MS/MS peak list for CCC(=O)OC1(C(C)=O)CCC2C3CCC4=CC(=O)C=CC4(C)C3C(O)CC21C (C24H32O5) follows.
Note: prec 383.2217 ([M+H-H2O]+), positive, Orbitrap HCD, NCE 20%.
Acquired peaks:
309.185	100
267.174	87
171.080	76
147.080	71
266.166	63
135.080	59
265.158	59
291.174	56
173.096	42
107.085	30
149.096	27
99.080	26
